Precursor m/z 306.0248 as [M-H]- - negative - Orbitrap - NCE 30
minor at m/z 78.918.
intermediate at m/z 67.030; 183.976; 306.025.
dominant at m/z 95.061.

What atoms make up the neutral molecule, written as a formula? C13H14BrN3O
Assigned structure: CCn1cc(C(=O)Nc2ccc(Br)c(C)c2)cn1
